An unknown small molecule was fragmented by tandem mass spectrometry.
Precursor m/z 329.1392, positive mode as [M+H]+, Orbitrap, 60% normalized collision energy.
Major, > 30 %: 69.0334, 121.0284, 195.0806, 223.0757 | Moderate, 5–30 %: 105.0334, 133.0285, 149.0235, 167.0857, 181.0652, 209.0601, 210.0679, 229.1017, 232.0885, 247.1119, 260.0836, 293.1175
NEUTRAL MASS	328.1311
PRECURSOR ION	C19H21O5+
FRAGMENTS	223.0757 C15H11O2+; 195.0806 C14H11O+; 149.0235 C8H5O3+; 121.0284 C7H5O2+; 69.0334 C4H5O+
DIAGNOSTIC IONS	105.0334 = benzoyl
FORMULA	C19H20O5
RDBE	10
CLASS	Benzenoids / Tetralins
GROUPS	ketone; phenol; alcohol; benzene ring
SMILES	CC1CC(=O)C2=C(CCC3(O)C2C(=O)c2cccc(O)c2C3O)C1
NAME	Panglimycin C
